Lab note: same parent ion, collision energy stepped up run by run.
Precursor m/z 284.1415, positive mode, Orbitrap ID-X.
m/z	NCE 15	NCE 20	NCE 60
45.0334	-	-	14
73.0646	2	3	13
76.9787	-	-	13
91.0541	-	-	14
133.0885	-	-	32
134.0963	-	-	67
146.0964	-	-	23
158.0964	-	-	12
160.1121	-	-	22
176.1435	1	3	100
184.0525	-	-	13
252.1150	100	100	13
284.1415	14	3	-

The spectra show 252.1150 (C14H19ClNO+) as the strongest signal at low energy, with 176.1435 (C12H18N+) taking its place at high energy.
adduct: [M+H]+
fragments: 252.1150 C14H19ClNO+, 184.0525 C9H11ClNO+, 176.1435 C12H18N+, 160.1121 C11H14N+, 158.0964 C11H12N+, 146.0964 C10H12N+, 134.0963 C9H12N+, 133.0885 C9H11N+
formula: C15H22ClNO2
class: Anilides
smiles: C(C)(COC)N(C(=O)CCl)c1c(C)cccc1CC
name: Metolachlor
